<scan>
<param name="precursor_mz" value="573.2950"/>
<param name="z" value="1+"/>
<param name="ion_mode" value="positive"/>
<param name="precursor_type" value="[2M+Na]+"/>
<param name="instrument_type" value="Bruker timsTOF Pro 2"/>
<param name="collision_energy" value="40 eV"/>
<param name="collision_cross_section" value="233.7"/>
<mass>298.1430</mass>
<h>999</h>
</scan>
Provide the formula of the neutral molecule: C16H21NO3. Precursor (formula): C32H42N2NaO6+.
